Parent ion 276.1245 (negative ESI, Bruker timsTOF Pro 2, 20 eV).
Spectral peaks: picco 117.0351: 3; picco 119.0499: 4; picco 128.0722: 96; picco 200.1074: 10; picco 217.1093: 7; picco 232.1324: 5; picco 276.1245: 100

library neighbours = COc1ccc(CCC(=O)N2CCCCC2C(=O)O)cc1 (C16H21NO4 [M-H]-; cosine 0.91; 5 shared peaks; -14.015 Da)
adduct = [M-H]-
neutral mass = 277.1314
formula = C15H19NO4
fragments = 232.1324 C14H18NO2-; 217.1093 C13H15NO2-; 200.1074 C13H14NO-; 128.0722 C6H10NO2-; 119.0499 C8H7O-
smiles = C1(C(=O)O)CCCCN1C(=O)C(OC)c1ccccc1
name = 1-(2-methoxy-2-phenylacetyl)piperidine-2-carboxylic acid
